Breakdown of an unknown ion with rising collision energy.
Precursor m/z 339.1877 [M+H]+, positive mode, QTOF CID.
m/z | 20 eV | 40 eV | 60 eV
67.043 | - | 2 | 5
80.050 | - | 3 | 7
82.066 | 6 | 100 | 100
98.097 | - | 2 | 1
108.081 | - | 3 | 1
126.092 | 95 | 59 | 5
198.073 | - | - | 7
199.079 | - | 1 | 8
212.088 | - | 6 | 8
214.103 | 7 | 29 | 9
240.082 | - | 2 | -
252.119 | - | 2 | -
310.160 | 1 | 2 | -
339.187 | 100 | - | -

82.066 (C5H8N+) becomes the base peak at high energy, while 339.187 (C21H24FN2O+) holds that role at low energy.
Fragments	214.103 C14H13FN+; 126.092 C7H12NO+; 82.066 C5H8N+
Formula	C21H23FN2O
Smiles	O=C(CCC1CCNC1)N1CCc2cc(-c3cccc(F)c3)ccc21
Name	1-[5-(3-fluorophenyl)-2,3-dihydro-1H-indol-1-yl]-3-(pyrrolidin-3-yl)propan-1-one
